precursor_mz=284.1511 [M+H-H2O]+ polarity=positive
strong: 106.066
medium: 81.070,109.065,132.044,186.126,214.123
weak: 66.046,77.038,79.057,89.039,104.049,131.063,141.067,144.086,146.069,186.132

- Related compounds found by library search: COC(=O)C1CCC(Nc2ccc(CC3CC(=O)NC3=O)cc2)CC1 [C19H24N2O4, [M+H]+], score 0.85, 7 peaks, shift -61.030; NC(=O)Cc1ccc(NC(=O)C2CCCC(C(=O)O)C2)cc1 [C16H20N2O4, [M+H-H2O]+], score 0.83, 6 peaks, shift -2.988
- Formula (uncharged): C15H19N5O2
- Elemental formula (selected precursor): C15H18N5O+
- Key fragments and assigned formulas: 214.123 C14H16NO+; 186.126 C13H16N+; 132.044 C8H6NO+; 109.065 C7H9O+; 106.066 C7H8N+; 81.070 C6H9+; 77.038 C6H5+
- Top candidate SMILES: O=C(Nc1ccc(Cc2nnn[nH]2)cc1)C1(O)CCCCC1
- Instrument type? Bruker timsTOF Pro 2
- Energy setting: 40 eV
- Collision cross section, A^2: 174.4
